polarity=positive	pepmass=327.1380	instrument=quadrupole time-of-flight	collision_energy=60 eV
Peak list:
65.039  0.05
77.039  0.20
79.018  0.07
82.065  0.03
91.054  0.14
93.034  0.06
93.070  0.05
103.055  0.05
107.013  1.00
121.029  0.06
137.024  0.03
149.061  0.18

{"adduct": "[M+H]+", "formula": "C15H22N2O4S", "fragments": "149.061 C9H9O2+, 121.029 C7H5O2+, 107.013 C6H3O2+, 93.034 C6H5O+, 91.054 C7H7+, 79.018 C5H3O+, 77.039 C6H5+, 65.039 C5H5+", "diagnostic_ions": "77.039 = phenyl", "smiles": "CC1CC(N)CCN1S(=O)(=O)c1ccc2c(c1)OCCCO2"}
